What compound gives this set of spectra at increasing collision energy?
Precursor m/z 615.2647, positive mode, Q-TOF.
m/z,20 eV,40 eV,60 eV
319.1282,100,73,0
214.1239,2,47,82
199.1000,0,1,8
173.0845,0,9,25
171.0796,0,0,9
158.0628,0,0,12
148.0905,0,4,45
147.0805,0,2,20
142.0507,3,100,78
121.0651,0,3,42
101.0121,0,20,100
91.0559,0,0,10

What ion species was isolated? [2M+Na]+. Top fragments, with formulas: 319.1282 C15H16N6NaO+; 147.0805 C10H11O+; 121.0651 C8H9O+; 91.0559 C7H7+. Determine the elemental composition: C15H16N6O. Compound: N-cyclopropyl-N-[(2-methoxyphenyl)methyl]-[1,2,3,4]tetrazolo[1,5-b]pyridazin-6-amine. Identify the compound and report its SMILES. COc1ccccc1CN(c1ccc2nnnn2n1)C1CC1.
